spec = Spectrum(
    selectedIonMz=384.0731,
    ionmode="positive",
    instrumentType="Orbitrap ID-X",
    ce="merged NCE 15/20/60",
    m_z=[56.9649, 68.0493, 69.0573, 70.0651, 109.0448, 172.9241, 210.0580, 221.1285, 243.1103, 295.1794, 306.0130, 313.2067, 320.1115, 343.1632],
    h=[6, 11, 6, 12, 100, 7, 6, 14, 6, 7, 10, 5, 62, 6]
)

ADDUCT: [M+H]+
FORMULA: C17H18FNO4S2
SMILES: O=S(=O)(c1ccccc1)C1CCN(S(=O)(=O)Cc2cccc(F)c2)C1
